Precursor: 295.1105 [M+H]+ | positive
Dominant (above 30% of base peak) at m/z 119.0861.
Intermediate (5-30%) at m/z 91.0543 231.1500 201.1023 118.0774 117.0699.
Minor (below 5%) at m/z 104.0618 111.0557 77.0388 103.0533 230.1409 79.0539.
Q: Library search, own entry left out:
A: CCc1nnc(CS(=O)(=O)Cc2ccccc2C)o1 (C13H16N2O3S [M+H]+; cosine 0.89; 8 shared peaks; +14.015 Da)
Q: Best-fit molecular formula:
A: C14H18N2O3S
Q: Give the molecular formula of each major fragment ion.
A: 119.0861 C9H11+; 118.0774 C9H10+; 117.0699 C9H9+; 111.0557 C5H7N2O+; 104.0618 C8H8+; 103.0533 C8H7+; 91.0543 C7H7+; 77.0388 C6H5+
Q: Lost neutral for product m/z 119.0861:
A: C5H8N2O3S
Q: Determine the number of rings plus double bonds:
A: 7
Q: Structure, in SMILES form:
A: Cc1ccc(C)c(CS(=O)(=O)C(C)c2nnc(C)o2)c1
Q: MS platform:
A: Bruker timsTOF Pro 2
Q: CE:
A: 20/40/60 eV combined
Q: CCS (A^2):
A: 159.0
